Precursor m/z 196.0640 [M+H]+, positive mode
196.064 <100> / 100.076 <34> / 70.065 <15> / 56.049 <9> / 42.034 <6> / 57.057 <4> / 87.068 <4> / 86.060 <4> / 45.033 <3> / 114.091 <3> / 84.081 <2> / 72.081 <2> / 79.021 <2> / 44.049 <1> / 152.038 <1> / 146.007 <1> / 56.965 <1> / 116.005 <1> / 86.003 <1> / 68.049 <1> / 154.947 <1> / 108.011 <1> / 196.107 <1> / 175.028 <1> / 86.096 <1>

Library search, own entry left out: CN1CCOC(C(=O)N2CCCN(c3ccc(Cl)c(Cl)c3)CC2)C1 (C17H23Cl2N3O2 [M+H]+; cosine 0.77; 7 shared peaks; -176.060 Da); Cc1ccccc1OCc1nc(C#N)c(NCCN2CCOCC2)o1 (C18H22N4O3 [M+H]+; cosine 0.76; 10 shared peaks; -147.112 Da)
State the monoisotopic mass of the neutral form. 195.0565
Candidate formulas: C6H13NO4S (+1.0 ppm), C9H10ClN3 (+2.0 ppm), C5H11FN3O2P (-2.9 ppm), C6H11ClFN3O (-3.8 ppm)
Which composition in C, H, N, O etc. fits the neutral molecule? C6H13NO4S
Annotated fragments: 100.076 C5H10NO+, 70.065 C4H8N+, 56.049 C3H6N+
Are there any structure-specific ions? 100.076 = methylene-morpholinium
Structural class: Organoheterocyclic compounds > Oxazinanes > Morpholines
Compound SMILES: O=S(=O)(O)CCN1CCOCC1
Known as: MES
Instrument: Orbitrap ID-X
Which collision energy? stepped or merged NCE 15/20/60
